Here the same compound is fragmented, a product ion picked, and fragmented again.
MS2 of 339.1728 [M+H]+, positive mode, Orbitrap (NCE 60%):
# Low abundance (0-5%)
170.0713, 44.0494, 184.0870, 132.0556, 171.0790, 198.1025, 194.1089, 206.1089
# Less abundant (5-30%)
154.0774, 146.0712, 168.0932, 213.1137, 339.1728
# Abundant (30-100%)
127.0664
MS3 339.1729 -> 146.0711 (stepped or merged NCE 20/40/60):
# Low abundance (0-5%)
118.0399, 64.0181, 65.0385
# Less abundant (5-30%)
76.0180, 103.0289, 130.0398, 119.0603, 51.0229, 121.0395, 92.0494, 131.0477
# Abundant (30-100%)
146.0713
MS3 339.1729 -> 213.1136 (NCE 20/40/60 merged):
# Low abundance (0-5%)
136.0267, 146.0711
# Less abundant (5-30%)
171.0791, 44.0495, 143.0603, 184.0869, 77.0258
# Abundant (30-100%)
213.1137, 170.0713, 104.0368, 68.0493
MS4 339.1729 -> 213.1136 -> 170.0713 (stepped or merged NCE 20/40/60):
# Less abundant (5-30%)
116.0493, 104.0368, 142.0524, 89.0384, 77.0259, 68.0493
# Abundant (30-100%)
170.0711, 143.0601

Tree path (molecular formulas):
C18H20FN6+ -(C10H12FN3)-> C8H8N3+
C18H20FN6+ -(C6H7FN2)-> C12H13N4+ -(C2H5N)-> C10H8N3+
Question: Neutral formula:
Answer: C18H19FN6
Question: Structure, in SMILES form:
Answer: CCc1ncnc(N2CC3CN(c4ccc(C#N)nc4)CC3C2)c1F
